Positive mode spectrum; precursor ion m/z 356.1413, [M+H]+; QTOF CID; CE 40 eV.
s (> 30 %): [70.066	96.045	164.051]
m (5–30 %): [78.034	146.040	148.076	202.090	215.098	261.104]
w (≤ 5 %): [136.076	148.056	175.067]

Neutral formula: C19H18FN3O3
Tentative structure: O=C1CC(C(=O)N2CCC(Oc3ccccn3)C2)c2ccc(F)cc2N1
